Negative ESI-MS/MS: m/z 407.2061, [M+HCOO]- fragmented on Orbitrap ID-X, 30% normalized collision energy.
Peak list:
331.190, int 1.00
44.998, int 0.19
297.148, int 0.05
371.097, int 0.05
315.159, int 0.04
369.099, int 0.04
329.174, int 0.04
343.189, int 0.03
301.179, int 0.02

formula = C21H30O5
smiles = CC12CCC(=O)C=C1CCC1C2C(O)CC2(C)C1CCC2(O)C(=O)CO
name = hydrocortisone
